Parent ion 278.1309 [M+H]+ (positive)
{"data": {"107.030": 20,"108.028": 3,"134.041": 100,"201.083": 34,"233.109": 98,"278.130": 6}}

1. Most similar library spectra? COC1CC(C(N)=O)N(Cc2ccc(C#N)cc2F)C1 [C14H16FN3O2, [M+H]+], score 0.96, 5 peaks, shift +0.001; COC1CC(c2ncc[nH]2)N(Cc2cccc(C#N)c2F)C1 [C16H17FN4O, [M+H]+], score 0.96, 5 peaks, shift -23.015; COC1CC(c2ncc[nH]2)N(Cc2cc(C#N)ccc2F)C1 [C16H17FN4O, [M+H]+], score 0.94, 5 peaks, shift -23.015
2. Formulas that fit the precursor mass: C6H18ClF2N7O (+2.5 ppm), C14H16FN3O2 (+3.5 ppm), C7H13F2N9O (+9.1 ppm); 19 CHNOPSFCl formulas within 10 ppm
3. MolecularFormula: C14H16FN3O2
4. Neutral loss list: CH3NO (formamide (or NH3 + CO)) to 233.109
5. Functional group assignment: amide; methoxy; tertiary amine; nitrile; benzene ring; pyrrolidine; aryl fluoride
6. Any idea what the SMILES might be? O(C)C1CC(C(N)=O)N(Cc2cc(C#N)ccc2F)C1
7. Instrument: Bruker timsTOF Pro 2
8. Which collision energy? 20/40/60 eV combined
